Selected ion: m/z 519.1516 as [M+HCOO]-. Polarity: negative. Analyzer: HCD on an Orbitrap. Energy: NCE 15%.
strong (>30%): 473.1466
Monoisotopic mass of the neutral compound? 474.1537
Which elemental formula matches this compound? C23H24F2N4O3S
Inferred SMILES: Cc1nn(-c2ccc(F)cc2)c(C)c1S(=O)(=O)N1CCC(C(=O)Nc2ccccc2F)CC1
